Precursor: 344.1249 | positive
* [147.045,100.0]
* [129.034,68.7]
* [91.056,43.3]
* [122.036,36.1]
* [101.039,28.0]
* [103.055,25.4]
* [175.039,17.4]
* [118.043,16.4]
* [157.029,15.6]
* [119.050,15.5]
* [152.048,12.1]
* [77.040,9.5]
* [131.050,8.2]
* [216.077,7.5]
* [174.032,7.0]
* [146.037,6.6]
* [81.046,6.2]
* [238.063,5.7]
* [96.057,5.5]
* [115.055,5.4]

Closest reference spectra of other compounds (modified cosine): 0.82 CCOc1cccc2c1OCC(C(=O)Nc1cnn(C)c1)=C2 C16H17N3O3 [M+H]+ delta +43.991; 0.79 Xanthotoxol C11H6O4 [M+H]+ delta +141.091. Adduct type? [M+H]+. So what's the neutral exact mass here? 343.1168. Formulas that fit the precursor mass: C10H23ClN5O4P (0.0 ppm), C23H15F2N (+1.1 ppm), C17H17N3O5 (+2.3 ppm), C20H22ClNS (+4.3 ppm), C15H14FN7O2 (-4.9 ppm); 68 CHNOPSFCl formulas within 10 ppm. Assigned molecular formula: C17H17N3O5. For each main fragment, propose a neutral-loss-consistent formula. 147.045 C9H7O2+; 129.034 C9H5O+; 91.056 C7H7+. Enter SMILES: c12cccc(OCC)c1OCC(C(=O)Nc1ccn(CC(=O)O)n1)=C2. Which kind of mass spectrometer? Bruker timsTOF Pro 2. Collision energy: 60 eV. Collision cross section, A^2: 189.6.
